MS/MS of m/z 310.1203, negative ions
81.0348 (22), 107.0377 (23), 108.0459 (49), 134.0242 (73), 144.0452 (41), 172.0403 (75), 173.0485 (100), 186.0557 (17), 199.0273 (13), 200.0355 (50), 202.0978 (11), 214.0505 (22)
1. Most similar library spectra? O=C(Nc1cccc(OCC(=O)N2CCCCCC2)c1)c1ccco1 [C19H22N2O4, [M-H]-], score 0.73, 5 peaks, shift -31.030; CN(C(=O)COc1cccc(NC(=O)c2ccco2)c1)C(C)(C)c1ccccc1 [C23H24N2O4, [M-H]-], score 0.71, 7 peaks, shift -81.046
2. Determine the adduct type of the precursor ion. [M-H]-
3. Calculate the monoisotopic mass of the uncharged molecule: 311.1270
4. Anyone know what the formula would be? C17H17N3O3
5. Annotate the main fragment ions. 200.0355 C11H6NO3-, 173.0485 C10H7NO2-, 172.0403 C10H6NO2-, 134.0242 C7H4NO2-, 108.0459 C6H6NO-
6. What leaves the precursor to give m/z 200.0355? C6H10N2
7. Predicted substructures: amide, benzene ring, furan, imidazole
8. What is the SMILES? Cc1cc(C(=O)Nc2cccc(OCCn3ccnc3)c2)co1
9. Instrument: Bruker timsTOF Pro 2
10. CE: 40 eV
11. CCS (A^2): 179.0
